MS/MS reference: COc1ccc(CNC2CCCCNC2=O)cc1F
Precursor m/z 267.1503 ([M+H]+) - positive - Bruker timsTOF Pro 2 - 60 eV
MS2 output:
77.0393	795
91.0549	106
95.0298	69
96.0376	999
105.0340	285
109.0454	223
124.0322	228
139.0558	751
